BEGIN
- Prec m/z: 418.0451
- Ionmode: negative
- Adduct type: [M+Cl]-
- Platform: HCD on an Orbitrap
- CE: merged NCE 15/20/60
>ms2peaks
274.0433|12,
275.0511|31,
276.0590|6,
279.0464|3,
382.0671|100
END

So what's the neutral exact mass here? 383.0762. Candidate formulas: C19H17N3O2S2 (-1.4 ppm), C20H18NO3PS (+3.1 ppm), C11H22Cl2F2N3O3P (+3.4 ppm), C13H22ClN3O4S2 (+4.4 ppm), C11H10FN9O6 (+4.9 ppm); 79 CHNOPSFCl formulas within 5 ppm. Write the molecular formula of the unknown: C19H17N3O2S2. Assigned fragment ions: 382.0671 C19H16N3O2S2-. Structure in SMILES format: CC(C)S(=O)(=O)c1ccc2nccc(Nc3ccc4scnc4c3)c2c1.
